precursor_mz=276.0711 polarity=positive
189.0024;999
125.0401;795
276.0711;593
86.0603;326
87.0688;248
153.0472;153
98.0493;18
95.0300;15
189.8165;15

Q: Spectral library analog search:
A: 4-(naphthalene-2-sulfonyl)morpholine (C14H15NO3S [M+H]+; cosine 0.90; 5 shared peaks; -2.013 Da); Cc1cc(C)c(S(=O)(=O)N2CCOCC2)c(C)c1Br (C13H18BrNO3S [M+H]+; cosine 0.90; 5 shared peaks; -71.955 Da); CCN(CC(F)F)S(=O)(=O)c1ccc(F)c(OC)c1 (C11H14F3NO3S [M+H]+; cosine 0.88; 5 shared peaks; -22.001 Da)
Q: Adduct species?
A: [M+H]+
Q: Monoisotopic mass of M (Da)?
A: 275.0628
Q: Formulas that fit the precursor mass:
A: C6H18ClN5OS2 (-1.1 ppm), C11H14FNO4S (+3.9 ppm), C11H17NO3S2 (-4.2 ppm), C7H13N7OS2 (+5.5 ppm), C10H17Cl2F2NO (-6.2 ppm); 31 CHNOPSFCl formulas within 10 ppm
Q: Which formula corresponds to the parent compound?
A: C11H14FNO4S
Q: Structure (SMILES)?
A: COc1cc(S(=O)(=O)N2CCOCC2)ccc1F
Q: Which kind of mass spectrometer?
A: Bruker timsTOF Pro 2
Q: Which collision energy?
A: 20 eV
Q: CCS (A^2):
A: 155.2
